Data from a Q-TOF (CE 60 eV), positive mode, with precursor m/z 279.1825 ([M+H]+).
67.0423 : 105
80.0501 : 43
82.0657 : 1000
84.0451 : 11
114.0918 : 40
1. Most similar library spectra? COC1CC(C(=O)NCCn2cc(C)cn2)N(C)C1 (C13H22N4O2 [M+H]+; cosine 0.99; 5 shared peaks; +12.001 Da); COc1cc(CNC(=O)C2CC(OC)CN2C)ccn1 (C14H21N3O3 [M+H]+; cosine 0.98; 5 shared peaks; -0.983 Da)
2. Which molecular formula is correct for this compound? C14H22N4O2
3. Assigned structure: COC1CC(C(=O)Nc2cnc(C(C)C)nc2)N(C)C1
